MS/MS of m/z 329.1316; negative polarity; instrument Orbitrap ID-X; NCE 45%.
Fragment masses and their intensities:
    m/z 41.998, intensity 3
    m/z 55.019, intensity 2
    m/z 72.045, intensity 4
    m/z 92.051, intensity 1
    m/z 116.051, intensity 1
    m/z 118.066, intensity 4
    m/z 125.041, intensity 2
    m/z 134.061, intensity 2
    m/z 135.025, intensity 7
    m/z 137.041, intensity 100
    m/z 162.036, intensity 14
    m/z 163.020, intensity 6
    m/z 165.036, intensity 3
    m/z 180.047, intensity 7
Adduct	[M-H]-
Candidate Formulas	C13H22F4N2OS (-0.1 ppm), C20H23ClO2 (+0.7 ppm), C18H19FN2O3 (+2.7 ppm), C18H22N2O2S (-4.0 ppm); 30 CHNOPSFCl formulas within 5 ppm
Formula	C18H19FN2O3
Diagnostic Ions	41.998 = cyanate
Rdbe	10
Smiles	N(CC(CO)Cc1cccnc1)C(=O)C1Cc2cc(F)ccc2O1
